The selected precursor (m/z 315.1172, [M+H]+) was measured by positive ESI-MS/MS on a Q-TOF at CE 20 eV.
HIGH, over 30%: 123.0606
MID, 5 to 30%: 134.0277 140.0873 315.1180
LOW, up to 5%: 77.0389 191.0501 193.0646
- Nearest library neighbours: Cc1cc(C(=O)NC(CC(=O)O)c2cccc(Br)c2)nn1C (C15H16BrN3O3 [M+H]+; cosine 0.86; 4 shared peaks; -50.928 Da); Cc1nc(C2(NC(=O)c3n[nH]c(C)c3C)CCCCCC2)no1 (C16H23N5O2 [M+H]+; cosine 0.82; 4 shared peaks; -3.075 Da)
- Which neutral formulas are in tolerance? C14H19FN2O3S (-0.4 ppm), C17H15F5 (+1.7 ppm), C12H18F4N2OS (+7.4 ppm); 52 CHNOPSFCl formulas within 10 ppm
- Write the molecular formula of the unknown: C14H19FN2O3S
- Substructures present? amide, sulfonamide, benzene ring, aryl fluoride
- Annotation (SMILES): Cc1ccc(CNC(=O)CCN2CCCS2(=O)=O)cc1F
